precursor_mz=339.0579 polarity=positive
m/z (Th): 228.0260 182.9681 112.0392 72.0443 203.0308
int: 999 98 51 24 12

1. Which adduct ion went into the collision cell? [M+H]+
2. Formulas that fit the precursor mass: C13H14N4O3S2 (-0.3 ppm), C13H6N8O4 (-1.7 ppm), C10H15N2O9P (-2.6 ppm), C15H15ClN2O3S (+4.2 ppm); 64 CHNOPSFCl formulas within 5 ppm
3. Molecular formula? C13H14N4O3S2
4. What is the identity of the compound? 2-{[(2-furoylamino)carbothioyl]amino}-N,N,4-trimethyl-1,3-thiazole-5-carboxamide
5. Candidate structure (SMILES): O=C(NC(=S)Nc1nc(C)c(C(=O)N(C)C)s1)c1ccco1
6. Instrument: Orbitrap ID-X
7. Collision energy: 30% (normalized)
